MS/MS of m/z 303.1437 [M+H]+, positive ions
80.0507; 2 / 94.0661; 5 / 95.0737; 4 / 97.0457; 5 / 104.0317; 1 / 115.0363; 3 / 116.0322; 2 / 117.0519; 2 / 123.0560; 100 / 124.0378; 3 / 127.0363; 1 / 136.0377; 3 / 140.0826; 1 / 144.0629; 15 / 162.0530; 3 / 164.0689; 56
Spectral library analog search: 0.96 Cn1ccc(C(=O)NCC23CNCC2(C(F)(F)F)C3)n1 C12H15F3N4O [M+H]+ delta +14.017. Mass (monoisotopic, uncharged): 302.1354. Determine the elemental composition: C13H17F3N4O. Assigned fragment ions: 164.0689 C7H9F3N+; 162.0530 C7H7F3N+; 136.0377 C5H5F3N+; 124.0378 C4H5F3N+; 123.0560 C6H7N2O+. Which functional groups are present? amide; secondary amine; piperidine; pyrrolidine; pyrazole; trifluoromethyl. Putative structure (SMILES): FC(F)(F)C12CNCC1(CNC(=O)c1cc(CC)[nH]n1)C2. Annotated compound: rac-5-ethyl-N-{[(1R,5S)-5-(trifluoromethyl)-3-azabicyclo[3.1.0]hexan-1-yl]methyl}-1H-pyrazole-3-carboxamide. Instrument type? Bruker timsTOF Pro 2. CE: 40 eV. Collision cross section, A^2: 165.9.
